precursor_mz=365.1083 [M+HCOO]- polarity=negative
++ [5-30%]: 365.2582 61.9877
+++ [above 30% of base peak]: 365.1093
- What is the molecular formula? C18H16N4S
- Instrument: Orbitrap ID-X
- Collision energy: NCE 15%
